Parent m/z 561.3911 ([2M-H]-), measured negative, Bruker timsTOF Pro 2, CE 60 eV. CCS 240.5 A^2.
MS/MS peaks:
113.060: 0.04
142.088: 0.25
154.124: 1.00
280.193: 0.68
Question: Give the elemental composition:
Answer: C16H27NO3
Question: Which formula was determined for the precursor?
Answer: C32H53N2O6-
Question: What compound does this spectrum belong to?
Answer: 3-(cyclooctylformamido)-2-(cyclopropylmethyl)propanoic acid
Question: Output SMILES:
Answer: O=C(O)C(CNC(=O)C1CCCCCCC1)CC1CC1
